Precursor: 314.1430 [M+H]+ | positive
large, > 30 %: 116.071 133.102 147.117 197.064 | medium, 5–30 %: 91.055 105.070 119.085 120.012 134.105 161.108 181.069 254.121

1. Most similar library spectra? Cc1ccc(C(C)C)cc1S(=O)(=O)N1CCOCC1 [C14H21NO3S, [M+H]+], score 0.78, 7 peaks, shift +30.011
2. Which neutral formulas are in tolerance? C15H23NO4S (+3.0 ppm), C12H22ClF2N3O2 (-3.6 ppm), C16H16FN5O (+5.9 ppm), C9H24N5O3PS (+6.3 ppm), C12H21F2NO6 (+6.5 ppm); 30 CHNOPSFCl formulas within 10 ppm
3. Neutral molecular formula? C15H23NO4S
4. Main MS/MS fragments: 254.121 C13H20NO2S+; 197.064 C10H13O2S+; 133.102 C10H13+; 120.012 C3H6NO2S+; 116.071 C5H10NO2+
5. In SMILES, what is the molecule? c1(S(=O)(=O)CCNC(=O)COC)ccc(C(C)(C)C)cc1
6. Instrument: Bruker timsTOF Pro 2
7. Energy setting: 40 eV
8. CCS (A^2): 178.5
